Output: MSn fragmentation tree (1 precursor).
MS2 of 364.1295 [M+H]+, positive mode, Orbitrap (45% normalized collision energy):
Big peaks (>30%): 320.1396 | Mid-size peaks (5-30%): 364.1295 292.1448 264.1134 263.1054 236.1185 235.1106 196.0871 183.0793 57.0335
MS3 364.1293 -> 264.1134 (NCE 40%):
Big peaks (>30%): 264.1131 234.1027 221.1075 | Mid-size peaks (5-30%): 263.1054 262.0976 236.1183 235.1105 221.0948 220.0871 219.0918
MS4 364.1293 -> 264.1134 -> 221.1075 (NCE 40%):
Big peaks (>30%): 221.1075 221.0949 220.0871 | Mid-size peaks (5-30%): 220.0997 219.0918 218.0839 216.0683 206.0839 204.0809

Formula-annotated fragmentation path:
C20H18N3O4+ -(C4H4O3)-> C16H14N3O+ -(CHNO)-> C15H13N2+
formula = C20H17N3O4
class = Alkaloids and derivatives / Camptothecins
smiles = CCC1(O)C(=O)OCc2c1cc1n(c2=O)Cc2cc3c(N)cccc3nc2-1
name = 9-Aminocamptothecin
